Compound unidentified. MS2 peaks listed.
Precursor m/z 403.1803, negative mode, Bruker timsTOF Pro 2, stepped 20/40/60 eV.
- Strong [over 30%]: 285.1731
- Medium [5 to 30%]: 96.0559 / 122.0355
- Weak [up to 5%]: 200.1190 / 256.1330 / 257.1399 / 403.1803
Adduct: [M-H]-
Formula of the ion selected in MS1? C20H27N4O3S-
Key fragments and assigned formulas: 285.1731 C16H21N4O-, 122.0355 C5H4N3O-, 96.0559 C4H6N3-
Give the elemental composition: C20H28N4O3S
What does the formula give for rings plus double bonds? 9
Annotated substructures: amide, aniline nitrogen, benzene ring, pyrazole
Resolved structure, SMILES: n1c(C)cc(NC(=O)CN(CC)c2ccc(C)cc2C)n1C1CCS(=O)(=O)C1
